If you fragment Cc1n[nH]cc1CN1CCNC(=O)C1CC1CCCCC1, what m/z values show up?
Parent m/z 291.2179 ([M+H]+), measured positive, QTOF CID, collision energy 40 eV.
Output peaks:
197.165	3	C11H21N2O+
169.170	16	C10H21N2+
126.129	10	C8H16N+
95.061	100	C5H7N2+
Ion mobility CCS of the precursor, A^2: 170.9
